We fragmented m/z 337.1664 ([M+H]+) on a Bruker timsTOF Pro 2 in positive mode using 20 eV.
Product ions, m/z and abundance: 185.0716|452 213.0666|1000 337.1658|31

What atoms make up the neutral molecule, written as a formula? C19H20N4O2. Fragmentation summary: 213.0666 C12H9N2O2+; 185.0716 C11H9N2O+. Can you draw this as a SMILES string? N#CC1(CNC(=O)Cn2nc(-c3ccccc3)ccc2=O)CCCC1.
